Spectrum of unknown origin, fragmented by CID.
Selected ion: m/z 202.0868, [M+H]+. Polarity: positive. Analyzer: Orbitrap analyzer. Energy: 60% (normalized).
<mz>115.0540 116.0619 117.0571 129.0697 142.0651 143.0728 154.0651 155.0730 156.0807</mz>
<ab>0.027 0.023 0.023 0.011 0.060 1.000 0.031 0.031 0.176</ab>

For [M+H]+ the neutral molecule weighs 202.0868 - 1.0073 = 201.0795.
There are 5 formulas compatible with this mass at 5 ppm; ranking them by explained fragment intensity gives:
C12H11NO2 +2.7 ppm, 100%
C5H11N7S -0.7 ppm, 0%
C7H14F3NS -1.9 ppm, 0%
Flag: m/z 143.0728 has no C5H11N7S-derived formula; C12H11NO2 gives C10H9N+.
Fragment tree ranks C12H11NO2 first (+2.7 ppm, RDBE 8).
Going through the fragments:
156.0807 C11H10N+, loss of formic acid (or H2O + CO) (CH2O2)
155.0730 C11H9N+, loss of CH3O2
154.0651 C11H8N+, loss of CH4O2
143.0728 C10H9N+, loss of C2H3O2
142.0651 C10H8N+, loss of acetic acid (C2H4O2)
Portions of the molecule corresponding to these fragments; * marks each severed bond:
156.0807 *CCc1ccnc2ccccc12
155.0730 *CCc1ccnc2ccccc12
154.0651 *CCc1ccnc2ccccc12
143.0728 *Cc1ccnc2ccccc12
The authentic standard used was 4-quinolinepropanoic acid, C12H11NO2, SMILES O=C(O)CCc1ccnc2ccccc12.
